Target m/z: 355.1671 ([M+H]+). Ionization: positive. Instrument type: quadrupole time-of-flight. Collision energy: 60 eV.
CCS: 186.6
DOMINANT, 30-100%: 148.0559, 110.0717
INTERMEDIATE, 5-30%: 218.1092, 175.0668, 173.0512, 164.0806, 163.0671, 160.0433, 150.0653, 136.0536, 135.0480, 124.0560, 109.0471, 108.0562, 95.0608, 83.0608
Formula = C18H19FN6O
Smiles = Cc1cc(F)ccc1-n1ccc(NC2CCN(c3cnn(C)c3)C2=O)n1
